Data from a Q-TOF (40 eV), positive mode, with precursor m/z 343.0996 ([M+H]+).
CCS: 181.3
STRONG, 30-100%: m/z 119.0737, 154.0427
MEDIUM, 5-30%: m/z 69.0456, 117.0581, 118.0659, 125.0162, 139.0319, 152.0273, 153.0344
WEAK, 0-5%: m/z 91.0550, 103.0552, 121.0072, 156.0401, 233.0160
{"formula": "C14H19ClN4O2S", "rdbe": "7", "smiles": "Clc1ccc(C(CNS(=O)(=O)NC(C)C)n2ccnc2)cc1"}
